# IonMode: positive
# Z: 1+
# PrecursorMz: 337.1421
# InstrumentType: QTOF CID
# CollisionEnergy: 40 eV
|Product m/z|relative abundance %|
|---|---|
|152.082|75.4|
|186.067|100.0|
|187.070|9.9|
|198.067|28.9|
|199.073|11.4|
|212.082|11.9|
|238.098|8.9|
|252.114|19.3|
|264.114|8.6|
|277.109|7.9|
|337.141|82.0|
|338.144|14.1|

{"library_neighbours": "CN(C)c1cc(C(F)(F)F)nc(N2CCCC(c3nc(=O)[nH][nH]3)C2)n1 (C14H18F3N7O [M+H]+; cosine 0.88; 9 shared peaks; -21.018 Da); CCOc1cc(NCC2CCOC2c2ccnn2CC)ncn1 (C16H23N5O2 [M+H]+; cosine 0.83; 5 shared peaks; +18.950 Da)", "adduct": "[M+H]+", "formula": "C17H16N6O2", "fragments": "252.114 C15H14N3O+; 212.082 C12H10N3O+; 198.067 C11H8N3O+; 186.067 C10H8N3O+; 152.082 C7H10N3O+", "smiles": "O=c1nc(C2CCCN(c3ncnc4c3oc3ccccc34)C2)[nH][nH]1"}
